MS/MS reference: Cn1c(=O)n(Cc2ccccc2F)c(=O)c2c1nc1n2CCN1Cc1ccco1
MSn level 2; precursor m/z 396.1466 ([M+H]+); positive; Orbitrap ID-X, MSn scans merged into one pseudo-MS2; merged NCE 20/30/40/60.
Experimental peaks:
81.0332, int 86 [C5H5O+]; 109.0446, int 71 [C7H6F+]; 206.0672, int 20 [C8H8N5O2+]; 287.1012, int 19 [C13H13N5O3+]; 300.1091, int 13 [C14H14N5O3+]; 315.1124, int 27; 328.1202, int 42 [C16H15FN5O2+]; 396.1463, int 100 [C20H19FN5O3+]
